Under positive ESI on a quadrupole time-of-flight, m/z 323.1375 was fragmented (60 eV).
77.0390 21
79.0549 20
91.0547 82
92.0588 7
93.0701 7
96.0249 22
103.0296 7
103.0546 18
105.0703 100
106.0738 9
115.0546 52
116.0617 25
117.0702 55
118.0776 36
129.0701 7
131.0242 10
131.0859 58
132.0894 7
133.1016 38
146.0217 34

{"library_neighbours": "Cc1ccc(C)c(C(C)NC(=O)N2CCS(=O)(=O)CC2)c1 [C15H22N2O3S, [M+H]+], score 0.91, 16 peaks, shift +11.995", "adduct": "[M+H]+", "candidate_formulas": "C17H17F3N2O (+2.9 ppm), C14H26O4S2 (+9.2 ppm), C17H23O4P (-9.8 ppm); 47 CHNOPSFCl formulas within 10 ppm", "formula": "C17H17F3N2O", "diagnostic_ions": "91.0547 = benzyl/tropylium, 77.0390 = phenyl", "rdbe": "9", "smiles": "n1cccc(C(=O)NCCc2c(C)cccc2C)c1C(F)(F)F", "name": "N-[2-(2,6-dimethylphenyl)ethyl]-2-(trifluoromethyl)pyridine-3-carboxamide"}
